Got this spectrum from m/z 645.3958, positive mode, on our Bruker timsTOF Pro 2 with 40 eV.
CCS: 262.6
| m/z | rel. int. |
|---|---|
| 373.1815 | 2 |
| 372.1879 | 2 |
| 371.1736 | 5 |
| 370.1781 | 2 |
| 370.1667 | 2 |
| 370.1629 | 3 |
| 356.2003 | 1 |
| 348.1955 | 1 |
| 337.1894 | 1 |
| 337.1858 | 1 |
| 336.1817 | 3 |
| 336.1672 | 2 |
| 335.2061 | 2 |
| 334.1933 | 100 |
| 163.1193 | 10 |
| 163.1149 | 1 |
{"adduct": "[2M+Na]+", "formula": "C16H29N3OS", "smiles": "C1CC(SCC)CC1NC(=O)N1CCC(N2CCCC2)C1"}
